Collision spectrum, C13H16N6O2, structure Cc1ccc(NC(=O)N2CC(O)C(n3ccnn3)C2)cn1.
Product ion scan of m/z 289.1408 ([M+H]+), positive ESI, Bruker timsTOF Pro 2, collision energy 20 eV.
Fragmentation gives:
289.141: 363 C13H17N6O2+; 204.114: 67 C11H14N3O+; 155.093: 217 C6H11N4O+; 135.056: 1000 C7H7N2O+; 86.060: 54 C4H8NO+
